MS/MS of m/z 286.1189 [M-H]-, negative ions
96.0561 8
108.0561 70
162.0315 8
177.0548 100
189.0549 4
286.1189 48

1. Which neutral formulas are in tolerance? C9H18N7O2P (+0.8 ppm), C10H17F4N3O2 (+1.7 ppm), C15H17N3O3 (-2.8 ppm), C8H22FN5OS2 (+4.2 ppm); 12 CHNOPSFCl formulas within 5 ppm
2. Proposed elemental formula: C15H17N3O3
3. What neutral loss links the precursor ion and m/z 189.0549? C4H7N3
4. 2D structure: COc1ccc2c(c1)CC(C(=O)Nc1cc(C)[nH]n1)CO2
5. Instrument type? Orbitrap ID-X
6. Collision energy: NCE 20%
